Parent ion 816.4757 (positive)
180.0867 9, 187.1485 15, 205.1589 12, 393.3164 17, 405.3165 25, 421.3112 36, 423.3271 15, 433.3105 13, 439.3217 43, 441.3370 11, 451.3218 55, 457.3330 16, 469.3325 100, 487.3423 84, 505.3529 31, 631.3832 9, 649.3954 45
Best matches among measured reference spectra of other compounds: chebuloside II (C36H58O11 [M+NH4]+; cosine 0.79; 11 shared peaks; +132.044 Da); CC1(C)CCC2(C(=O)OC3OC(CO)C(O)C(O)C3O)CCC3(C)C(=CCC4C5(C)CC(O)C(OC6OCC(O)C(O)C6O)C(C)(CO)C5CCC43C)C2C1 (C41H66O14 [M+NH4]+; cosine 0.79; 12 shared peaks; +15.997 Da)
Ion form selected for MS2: [M+NH4]+
Anyone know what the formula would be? C41H66O15
Which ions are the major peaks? 649.3954 C36H57O10+, 487.3423 C30H47O5+, 469.3325 C30H45O4+, 451.3218 C30H43O3+, 439.3217 C29H43O3+
RDB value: 9
Based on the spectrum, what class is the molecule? Terpene glycosides
Propose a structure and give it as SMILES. CC1(CO)CCC2(C(=O)OC3OC(CO)C(O)C(O)C3O)CCC3(C)C(=CCC4C5(C)CC(O)C(OC6OCC(O)C(O)C6O)C(C)(CO)C5CCC43C)C2C1
Instrument: Orbitrap ID-X
Collision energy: NCE 15%
